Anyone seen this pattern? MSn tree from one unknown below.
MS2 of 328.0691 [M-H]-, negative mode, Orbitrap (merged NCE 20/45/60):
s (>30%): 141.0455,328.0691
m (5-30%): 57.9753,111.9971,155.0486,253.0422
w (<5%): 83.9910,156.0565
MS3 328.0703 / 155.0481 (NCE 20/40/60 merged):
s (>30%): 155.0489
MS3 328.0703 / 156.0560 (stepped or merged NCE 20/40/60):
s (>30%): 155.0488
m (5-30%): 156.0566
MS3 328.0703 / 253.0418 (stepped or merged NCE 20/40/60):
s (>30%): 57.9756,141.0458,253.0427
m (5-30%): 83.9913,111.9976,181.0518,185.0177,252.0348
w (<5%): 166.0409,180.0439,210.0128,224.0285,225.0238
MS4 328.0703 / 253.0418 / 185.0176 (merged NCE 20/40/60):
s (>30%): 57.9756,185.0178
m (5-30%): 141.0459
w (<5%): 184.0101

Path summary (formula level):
C15H14N5S2-, minus C3H7S gives C12H7N5S-
Formula: C15H15N5S2
Smiles: CCCSCc1nnc2sc(-c3cc4ccccc4[nH]3)nn12
